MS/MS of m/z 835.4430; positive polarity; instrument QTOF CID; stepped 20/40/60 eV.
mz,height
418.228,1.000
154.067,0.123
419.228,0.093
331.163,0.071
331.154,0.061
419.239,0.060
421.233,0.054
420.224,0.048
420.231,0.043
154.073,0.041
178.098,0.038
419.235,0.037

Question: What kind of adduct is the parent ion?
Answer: [2M+H]+
Question: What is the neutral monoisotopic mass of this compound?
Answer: 417.2198
Question: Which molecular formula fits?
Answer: C21H31N5O2S
Question: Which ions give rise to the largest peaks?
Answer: 178.098 C9H12N3O+
Question: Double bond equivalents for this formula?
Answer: 9
Question: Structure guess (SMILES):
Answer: CC(C)(C)c1ncc(CNCC2CCn3ncc(C(=O)N4CCOCC4)c3C2)s1
